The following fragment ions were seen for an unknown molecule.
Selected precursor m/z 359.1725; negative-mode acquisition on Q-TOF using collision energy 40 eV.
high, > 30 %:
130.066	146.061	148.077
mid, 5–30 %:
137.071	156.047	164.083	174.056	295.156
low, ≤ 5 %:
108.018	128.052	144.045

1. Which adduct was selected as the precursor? [M+HCOO]-
2. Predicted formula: C17H22N4O2
3. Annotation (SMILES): CC(C)Cn1cc(NC(=O)NC2c3ccccc3CC2O)cn1
4. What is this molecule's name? 1-[(1R,2S)-2-hydroxy-2,3-dihydro-1H-inden-1-yl]-3-[1-(2-methylpropyl)-1H-pyrazol-4-yl]urea
